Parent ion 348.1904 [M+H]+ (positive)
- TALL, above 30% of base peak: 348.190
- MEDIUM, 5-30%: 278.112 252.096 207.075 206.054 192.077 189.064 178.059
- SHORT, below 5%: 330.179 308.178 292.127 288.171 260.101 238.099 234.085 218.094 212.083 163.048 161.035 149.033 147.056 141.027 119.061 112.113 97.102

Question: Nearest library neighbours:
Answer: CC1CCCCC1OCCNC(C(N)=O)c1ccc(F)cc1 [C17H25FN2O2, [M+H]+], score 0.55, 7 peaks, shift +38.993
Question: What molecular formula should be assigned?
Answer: C16H24F3N3O2
Question: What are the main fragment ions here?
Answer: 278.112 C11H15F3N3O2+, 252.096 C9H13F3N3O2+, 207.075 C8H10F3N2O+, 206.054 C7H7F3N3O+, 189.064 C8H8F3N2+
Question: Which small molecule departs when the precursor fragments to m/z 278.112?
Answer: C5H10
Question: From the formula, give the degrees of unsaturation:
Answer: 5
Question: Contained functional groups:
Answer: amide; alcohol; piperidine; pyrazole; trifluoromethyl
Question: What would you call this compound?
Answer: 1-(2,6-dimethylpiperidin-1-yl)-2-[4-(3-hydroxypropyl)-3-(trifluoromethyl)-1H-pyrazol-1-yl]ethan-1-one
Question: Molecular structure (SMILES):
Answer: CC1CCCC(C)N1C(=O)Cn1cc(CCCO)c(C(F)(F)F)n1
Question: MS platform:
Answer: Bruker timsTOF Pro 2
Question: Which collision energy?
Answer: stepped 20/40/60 eV
Question: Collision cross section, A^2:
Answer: 183.5
